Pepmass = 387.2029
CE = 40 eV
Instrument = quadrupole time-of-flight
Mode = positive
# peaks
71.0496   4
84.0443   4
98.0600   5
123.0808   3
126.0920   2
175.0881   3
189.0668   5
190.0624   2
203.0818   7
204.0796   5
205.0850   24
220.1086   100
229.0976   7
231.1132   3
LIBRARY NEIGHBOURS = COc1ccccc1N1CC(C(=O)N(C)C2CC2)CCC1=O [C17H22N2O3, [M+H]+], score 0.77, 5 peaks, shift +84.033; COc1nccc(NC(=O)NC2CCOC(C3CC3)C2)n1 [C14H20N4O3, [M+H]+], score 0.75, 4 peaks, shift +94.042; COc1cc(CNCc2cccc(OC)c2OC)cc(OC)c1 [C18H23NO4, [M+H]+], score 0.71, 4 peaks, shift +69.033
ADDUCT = [M+H]+
CANDIDATE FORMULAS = C20H26N4O4 (+0.6 ppm), C21H22N8 (-2.9 ppm), C19H30O8 (+4.0 ppm), C10H24F6N8O (-5.4 ppm); 77 CHNOPSFCl formulas within 10 ppm
FORMULA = C20H26N4O4
SMILES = c1(C)noc2nc(C(C)C)cc(C(=O)NC3CCC(=O)NC3C3CCCO3)c12
NAME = 3-methyl-N-[6-oxo-2-(oxolan-2-yl)piperidin-3-yl]-6-(propan-2-yl)-[1,2]oxazolo[5,4-b]pyridine-4-carboxamide
